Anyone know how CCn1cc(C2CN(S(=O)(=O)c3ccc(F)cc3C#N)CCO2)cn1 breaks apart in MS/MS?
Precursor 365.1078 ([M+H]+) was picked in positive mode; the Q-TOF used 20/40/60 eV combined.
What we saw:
Strong (above 30% of base peak): 181.121; 365.108 [C16H18FN4O3S+]
Medium (5-30%): 84.045 [C4H6NO+]; 97.077 [C5H9N2+]; 123.092; 125.071 [C6H9N2O+]; 150.103; 227.029 [C9H8FN2O2S+]; 269.039 [C11H10FN2O3S+]
Weak (below 5%): 95.061 [C5H7N2+]; 97.040 [C4H5N2O+]; 107.061 [C6H7N2+]; 109.076 [C6H9N2+]; 120.025 [C7H3FN+]; 121.077; 122.071 [C6H8N3+]; 136.020; 139.087 [C7H11N2O+]; 180.114 [C9H14N3O+]; 183.987 [C7H3FNO2S+]
CCS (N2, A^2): 179.5
